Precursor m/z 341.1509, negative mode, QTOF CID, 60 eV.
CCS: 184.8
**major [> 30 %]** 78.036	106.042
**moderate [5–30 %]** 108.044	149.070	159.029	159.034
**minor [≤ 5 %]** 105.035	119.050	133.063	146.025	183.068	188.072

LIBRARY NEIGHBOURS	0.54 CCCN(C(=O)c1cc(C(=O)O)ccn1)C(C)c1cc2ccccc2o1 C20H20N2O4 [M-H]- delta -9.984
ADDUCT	[M-H]-
NEUTRAL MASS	342.1580
CANDIDATE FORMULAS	C19H22N2O4 (+0.6 ppm), C16H23FN2O5 (-2.7 ppm), C14H22F4N2O3 (+4.4 ppm), C9H20F6N6O (-6.1 ppm); 58 CHNOPSFCl formulas within 10 ppm
FORMULA	C19H22N2O4
PRECURSOR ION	C19H21N2O4-
FRAGMENTS	188.072 C11H10NO2-, 159.034 C9H5NO2-, 108.044 C6H6NO-, 106.042 C7H6O-, 78.036 C5H4N-
SMILES	CCN(C(=O)c1cccc(C(=O)O)n1)C(C)Cc1ccc(OC)cc1
